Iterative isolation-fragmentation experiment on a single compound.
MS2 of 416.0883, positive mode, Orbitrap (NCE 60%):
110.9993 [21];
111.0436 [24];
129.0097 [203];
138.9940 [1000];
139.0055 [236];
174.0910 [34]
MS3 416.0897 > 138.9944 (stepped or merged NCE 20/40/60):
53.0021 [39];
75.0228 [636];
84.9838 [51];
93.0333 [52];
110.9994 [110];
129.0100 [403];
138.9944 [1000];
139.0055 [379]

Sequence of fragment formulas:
C21H19ClNO6+ -(C14H15NO5)-> C7H4ClO+
Identify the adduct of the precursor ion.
[M+H]+
Which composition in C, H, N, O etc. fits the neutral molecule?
C21H18ClNO6
Any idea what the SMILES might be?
COc1ccc2c(c1)c(CC(=O)OCC(=O)O)c(C)n2C(=O)c1ccc(Cl)cc1
Exam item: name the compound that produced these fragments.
acemetacin
